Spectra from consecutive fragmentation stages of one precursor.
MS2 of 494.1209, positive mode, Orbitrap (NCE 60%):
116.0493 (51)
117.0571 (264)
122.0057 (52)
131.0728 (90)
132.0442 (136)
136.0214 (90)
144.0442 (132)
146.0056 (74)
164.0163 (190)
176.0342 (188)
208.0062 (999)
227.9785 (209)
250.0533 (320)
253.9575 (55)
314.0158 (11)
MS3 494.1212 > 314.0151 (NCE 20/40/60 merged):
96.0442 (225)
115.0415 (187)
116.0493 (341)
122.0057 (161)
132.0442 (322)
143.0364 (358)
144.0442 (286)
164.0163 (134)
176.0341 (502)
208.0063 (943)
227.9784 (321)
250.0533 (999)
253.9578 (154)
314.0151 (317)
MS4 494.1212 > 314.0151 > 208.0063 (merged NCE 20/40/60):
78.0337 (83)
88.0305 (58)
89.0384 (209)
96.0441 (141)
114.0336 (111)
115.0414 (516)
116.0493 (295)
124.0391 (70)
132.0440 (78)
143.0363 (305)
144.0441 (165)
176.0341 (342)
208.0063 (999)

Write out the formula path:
C22H25FN3O5S2+ -(C10H13FN2)-> C12H12NO5S2+
Q: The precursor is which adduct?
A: [M+H]+
Q: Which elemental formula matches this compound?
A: C22H24FN3O5S2
Q: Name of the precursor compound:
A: N'-(3-fluorobenzylidene)-1,2-bis(propylsulfonyl)-3-indolizinecarbohydrazide
Q: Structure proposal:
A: CCCS(=O)(=O)c1c(S(=O)(=O)CCC)c2ccccn2c1C(=O)NN=Cc1cccc(F)c1
